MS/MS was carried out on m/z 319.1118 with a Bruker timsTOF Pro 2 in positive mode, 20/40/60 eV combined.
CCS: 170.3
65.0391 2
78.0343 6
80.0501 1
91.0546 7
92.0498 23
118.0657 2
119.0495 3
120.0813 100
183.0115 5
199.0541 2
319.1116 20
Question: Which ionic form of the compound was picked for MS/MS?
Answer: [M+H]+
Question: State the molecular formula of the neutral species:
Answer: C16H18N2O3S
Question: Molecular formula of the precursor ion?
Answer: C16H19N2O3S+
Question: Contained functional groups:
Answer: sulfonamide, benzene ring, pyridine
Question: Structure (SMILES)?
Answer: CCC(NS(=O)(=O)c1cccc2c1OCC2)c1ccccn1
